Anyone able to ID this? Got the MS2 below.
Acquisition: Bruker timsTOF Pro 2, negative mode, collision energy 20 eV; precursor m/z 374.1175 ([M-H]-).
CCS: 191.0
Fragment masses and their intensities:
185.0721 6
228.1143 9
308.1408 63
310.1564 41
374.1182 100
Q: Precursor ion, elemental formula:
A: C18H20N3O4S-
Q: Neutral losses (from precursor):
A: O2S (sulfur dioxide) to 310.1564
Q: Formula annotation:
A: C18H21N3O4S
Q: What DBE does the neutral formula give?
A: 10
Q: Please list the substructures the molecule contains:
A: amide, sulfone, benzene ring, indole, piperazine
Q: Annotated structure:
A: C1CS(=O)(=O)CC1C(=O)N1CCN(C(=O)c2cc3ccccc3[nH]2)CC1
Q: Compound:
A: 3-[4-(1H-indole-2-carbonyl)piperazine-1-carbonyl]-1lambda6-thiolane-1,1-dione
